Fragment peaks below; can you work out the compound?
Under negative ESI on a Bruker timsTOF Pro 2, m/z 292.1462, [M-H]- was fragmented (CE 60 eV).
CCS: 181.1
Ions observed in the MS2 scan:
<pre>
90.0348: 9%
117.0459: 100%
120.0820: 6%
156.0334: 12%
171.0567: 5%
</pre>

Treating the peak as [M-H]- leaves a neutral of 292.1462 + 1.0073 = 293.1535 Da.
There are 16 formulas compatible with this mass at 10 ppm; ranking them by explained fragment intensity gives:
C15H20FN3O2 -1.6 ppm, 100%
C18H19N3O +2.3 ppm, 100%
C15H23N3OS -9.2 ppm, 100%
C11H16FN9 +7.5 ppm, 87%
C8H17F2N9O +3.6 ppm, 24%
Result: C18H19N3O (+2.3 ppm, RDBE 11). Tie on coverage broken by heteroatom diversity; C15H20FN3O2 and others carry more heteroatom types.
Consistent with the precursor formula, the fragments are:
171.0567 C10H7N2O-, loss of C8H11N
156.0334 C9H4N2O-, loss of C9H14N
120.0820 C8H10N-, loss of C10H8N2O
117.0459 C7H5N2-, loss of C11H13NO
90.0348 C6H4N-, loss of C12H14N2O
Result: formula C18H19N3O, SMILES Cc1cc(C)cc(NC(C)C(=O)Nc2cccc(C#N)c2)c1
